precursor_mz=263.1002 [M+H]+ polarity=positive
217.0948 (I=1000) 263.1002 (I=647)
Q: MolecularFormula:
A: C11H13F3N2O2
Q: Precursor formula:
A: C11H14F3N2O2+
Q: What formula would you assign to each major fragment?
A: 217.0948 C10H12F3N2+
Q: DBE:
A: 5
Q: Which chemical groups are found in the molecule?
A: carboxylic acid; pyrazole; trifluoromethyl
Q: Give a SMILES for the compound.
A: CCC(C(=O)O)n1nc(C(F)(F)F)c2c1CCC2
Q: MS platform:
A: Orbitrap ID-X
Q: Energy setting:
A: 20% (normalized)
